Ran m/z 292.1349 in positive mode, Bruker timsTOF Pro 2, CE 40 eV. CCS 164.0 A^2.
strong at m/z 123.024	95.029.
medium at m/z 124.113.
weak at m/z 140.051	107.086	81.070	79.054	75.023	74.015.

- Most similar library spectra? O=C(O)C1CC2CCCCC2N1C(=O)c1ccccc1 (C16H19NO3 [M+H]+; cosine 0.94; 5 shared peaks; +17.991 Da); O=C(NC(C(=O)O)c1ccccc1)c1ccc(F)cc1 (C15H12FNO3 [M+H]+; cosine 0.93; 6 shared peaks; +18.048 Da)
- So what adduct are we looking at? [M+H]+
- Formula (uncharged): C16H18FNO3
- Candidate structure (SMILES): O=C(O)C1CC2CCCCC2N1C(=O)c1cccc(F)c1
